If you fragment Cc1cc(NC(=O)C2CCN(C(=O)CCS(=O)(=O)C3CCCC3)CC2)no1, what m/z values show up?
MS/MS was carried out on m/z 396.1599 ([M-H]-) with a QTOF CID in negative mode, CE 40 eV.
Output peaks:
below 5%	152.083 206.090 206.099
5-30%	96.032 150.067 181.097 206.081 206.095
above 30% of base peak	97.040 133.033 262.118
CCS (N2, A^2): 208.6
